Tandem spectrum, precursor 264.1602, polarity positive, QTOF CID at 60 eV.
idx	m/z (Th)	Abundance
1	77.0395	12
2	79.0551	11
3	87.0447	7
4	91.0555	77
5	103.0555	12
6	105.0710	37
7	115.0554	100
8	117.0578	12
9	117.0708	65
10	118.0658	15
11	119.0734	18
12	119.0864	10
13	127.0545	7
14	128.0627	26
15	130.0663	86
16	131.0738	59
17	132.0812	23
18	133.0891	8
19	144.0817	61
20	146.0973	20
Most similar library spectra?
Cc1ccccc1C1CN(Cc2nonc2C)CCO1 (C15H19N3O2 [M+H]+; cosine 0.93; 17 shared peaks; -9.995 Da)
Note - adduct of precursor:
[M+H]+
Which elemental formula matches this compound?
C15H21NO3
To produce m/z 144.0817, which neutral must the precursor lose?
C5H12O3
Are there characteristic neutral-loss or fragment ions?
91.0555 = benzyl/tropylium
So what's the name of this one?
4-[2-(2-methylphenyl)morpholin-4-yl]butanoic acid
Which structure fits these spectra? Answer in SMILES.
Cc1ccccc1C1CN(CCCC(=O)O)CCO1
